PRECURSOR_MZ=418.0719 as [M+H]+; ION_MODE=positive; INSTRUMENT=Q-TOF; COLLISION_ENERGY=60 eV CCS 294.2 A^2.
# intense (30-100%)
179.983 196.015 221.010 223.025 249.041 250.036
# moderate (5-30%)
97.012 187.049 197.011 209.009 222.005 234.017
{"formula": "C16H15ClF3N5OS", "smiles": "O=C(c1snnc1C1CC1)N1CCN(c2ncc(C(F)(F)F)cc2Cl)CC1", "name": "1-[3-chloro-5-(trifluoromethyl)pyridin-2-yl]-4-(4-cyclopropyl-1,2,3-thiadiazole-5-carbonyl)piperazine"}
